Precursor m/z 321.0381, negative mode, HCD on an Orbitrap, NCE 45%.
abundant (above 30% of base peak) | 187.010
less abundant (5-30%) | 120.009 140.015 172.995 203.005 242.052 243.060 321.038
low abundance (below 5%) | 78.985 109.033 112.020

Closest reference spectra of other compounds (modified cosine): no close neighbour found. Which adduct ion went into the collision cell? [M-H]-. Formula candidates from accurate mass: C7H11F4N4O4P (-0.1 ppm), C11H15FN2O4S2 (-1.1 ppm), C8H12Cl2N8O2 (-2.0 ppm), C8H16FO10P (-3.5 ppm); 52 CHNOPSFCl formulas within 5 ppm. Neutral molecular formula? C11H15FN2O4S2. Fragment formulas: 243.060 C10H12FN2O2S-; 242.052 C10H11FN2O2S-. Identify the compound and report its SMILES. CS(=O)(=O)Nc1ccc(S(=O)(=O)N2CCCC2)c(F)c1.
